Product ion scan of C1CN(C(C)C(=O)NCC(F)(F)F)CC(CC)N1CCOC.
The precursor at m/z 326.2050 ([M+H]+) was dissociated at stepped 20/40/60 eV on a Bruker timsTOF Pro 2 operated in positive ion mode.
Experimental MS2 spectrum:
over 30%: m/z 326.2059 [C14H27F3N3O2+]
5 to 30%: m/z 70.0652 [C4H8N+] / 102.0915 [C5H12NO+] / 125.1077 [C7H13N2+] / 170.1420 [C9H18N2O+] / 199.1812 [C11H23N2O+]
up to 5%: m/z 84.0807 [C5H10N+] / 98.0966 [C6H12N+] / 111.0919 [C6H11N2+] / 127.1234 [C7H15N2+] / 140.1312 [C8H16N2+]
